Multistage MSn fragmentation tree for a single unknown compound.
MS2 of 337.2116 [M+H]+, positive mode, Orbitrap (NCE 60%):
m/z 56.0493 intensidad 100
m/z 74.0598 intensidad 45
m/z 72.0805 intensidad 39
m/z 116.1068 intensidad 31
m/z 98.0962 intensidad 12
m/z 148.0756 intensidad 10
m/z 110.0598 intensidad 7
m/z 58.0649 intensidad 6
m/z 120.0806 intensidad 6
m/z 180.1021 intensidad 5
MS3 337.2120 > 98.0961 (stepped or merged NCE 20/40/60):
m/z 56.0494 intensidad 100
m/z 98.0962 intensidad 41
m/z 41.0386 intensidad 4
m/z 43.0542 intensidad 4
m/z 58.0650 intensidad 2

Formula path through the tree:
C18H29N2O4+ -(C12H17NO4)-> C6H12N+
- Anyone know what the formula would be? C18H28N2O4
- What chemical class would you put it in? Organooxygen compounds / Carbonyl compounds
- Proposed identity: acebutolol
- SMILES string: CCCC(=O)Nc1ccc(OCC(O)CNC(C)C)c(C(C)=O)c1
